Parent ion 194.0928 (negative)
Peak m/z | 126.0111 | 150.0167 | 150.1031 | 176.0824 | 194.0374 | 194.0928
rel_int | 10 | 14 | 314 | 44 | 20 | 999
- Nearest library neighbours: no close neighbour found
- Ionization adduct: [M-H]-
- Which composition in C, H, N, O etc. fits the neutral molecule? C9H13N3O2
- Name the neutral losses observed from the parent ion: H2O (water) to 176.0824, CO2 (carbon dioxide) to 150.1031
- Resolved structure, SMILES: O=C(O)C1CCC(c2ncn[nH]2)CC1
- MS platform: Orbitrap ID-X
- Which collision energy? 20% (normalized)
